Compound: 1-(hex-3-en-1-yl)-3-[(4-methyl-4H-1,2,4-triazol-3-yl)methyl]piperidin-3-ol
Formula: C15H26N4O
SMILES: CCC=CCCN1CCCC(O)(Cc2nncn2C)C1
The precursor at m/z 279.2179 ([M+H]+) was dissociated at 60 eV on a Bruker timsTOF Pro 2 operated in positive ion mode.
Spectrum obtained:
- S (above 30% of base peak): 98.072 [C4H8N3+] / 112.076 [C6H10NO+] / 96.081 [C6H10N+]
- M (5-30%): 80.050 [C5H6N+] / 81.058 [C5H7N+] / 109.089 [C7H11N+] / 82.065 [C5H8N+] / 94.066 [C6H8N+] / 110.097 [C7H12N+] / 77.039 [C6H5+] / 122.097 [C8H12N+] / 79.055 [C6H7+] / 100.076 [C5H10NO+] / 120.081 [C8H10N+] / 134.071 [C7H8N3+] / 108.082 [C7H10N+] / 134.097 [C9H12N+] / 110.071 [C5H8N3+] / 150.103 [C8H12N3+]
- W (below 5%): 84.081 [C5H10N+]
CCS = 167.0
